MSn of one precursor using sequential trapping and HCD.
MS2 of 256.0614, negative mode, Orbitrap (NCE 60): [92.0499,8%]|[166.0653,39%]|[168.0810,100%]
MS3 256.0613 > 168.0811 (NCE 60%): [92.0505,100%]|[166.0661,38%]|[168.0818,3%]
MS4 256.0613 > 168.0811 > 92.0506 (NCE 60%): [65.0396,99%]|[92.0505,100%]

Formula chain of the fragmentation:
C14H10NO4- -(C2O4)-> C12H10N- -(C6H4)-> C6H6N-
ADDUCT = [M-H]-
FORMULA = C14H11NO4
SMILES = O=C(O)c1ccc(Nc2ccc(C(=O)O)cc2)cc1
NAME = 4,4'-Iminodibenzoic acid
